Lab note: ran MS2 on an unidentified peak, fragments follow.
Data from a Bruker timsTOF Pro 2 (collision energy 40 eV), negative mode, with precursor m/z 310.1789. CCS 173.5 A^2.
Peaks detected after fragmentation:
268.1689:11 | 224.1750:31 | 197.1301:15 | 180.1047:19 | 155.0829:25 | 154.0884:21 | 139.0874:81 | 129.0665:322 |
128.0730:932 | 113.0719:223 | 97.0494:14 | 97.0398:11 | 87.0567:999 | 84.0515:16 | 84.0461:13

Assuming [M-H]-, what neutral mass results? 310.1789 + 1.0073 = 311.1862 Da.
Got 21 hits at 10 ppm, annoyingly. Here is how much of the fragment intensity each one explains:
C15H25N3O4 +5.4 ppm, 99%
C10H23F2N7O2 -6.3 ppm, 98%
C9H26N7O3P +8.7 ppm, 99%
Fragment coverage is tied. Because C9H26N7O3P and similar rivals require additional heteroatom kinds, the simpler C15H25N3O4 is chosen (+5.4 ppm; RDBE 5).
Interpreting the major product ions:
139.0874 C7H11N2O-, loss of C8H13NO3
129.0665 C5H9N2O2-, loss of C10H15NO2
128.0730 C6H10NO2-, loss of C9H14N2O2
113.0719 C5H9N2O-, loss of C10H15NO3
87.0567 C3H7N2O-, loss of C12H17NO3
Each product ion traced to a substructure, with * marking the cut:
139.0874 *NC(C)C(=O)NC1CC(*)C1
129.0665 *NC(=O)C(C)NC(C)=O
128.0730 *N(CC(=O)O)CC1CC1
87.0567 *NC(=O)C(C)N*
Pretty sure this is CC(=O)NC(C)C(=O)NC1CC(N(CC(=O)O)CC2CC2)C1 - formula checks out as C15H25N3O4.
